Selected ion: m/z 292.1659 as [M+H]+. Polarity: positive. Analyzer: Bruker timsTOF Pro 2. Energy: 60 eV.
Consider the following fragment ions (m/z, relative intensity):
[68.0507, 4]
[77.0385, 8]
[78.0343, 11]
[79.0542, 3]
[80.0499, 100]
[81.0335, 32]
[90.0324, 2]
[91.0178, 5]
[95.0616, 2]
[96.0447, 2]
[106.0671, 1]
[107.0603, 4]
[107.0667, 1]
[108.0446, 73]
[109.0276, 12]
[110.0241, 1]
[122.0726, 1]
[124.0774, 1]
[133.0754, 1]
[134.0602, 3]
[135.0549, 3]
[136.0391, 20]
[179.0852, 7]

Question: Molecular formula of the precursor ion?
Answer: C15H22N3O3+
Question: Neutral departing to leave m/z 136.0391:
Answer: C8H16N2O
Question: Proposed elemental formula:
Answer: C15H21N3O3
Question: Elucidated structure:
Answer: CC(C)CC1C(=O)NCCN1C(=O)c1ocnc1C1CC1
